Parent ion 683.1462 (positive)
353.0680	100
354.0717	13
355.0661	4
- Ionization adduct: [2M+Na]+
- So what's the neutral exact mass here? 330.0783
- State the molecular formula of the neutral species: C14H16ClFN2O4
- Precursor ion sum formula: C28H32Cl2F2N4NaO8+
- Instrument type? Bruker timsTOF Pro 2
- Energy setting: 40 eV
- Collision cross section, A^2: 235.5
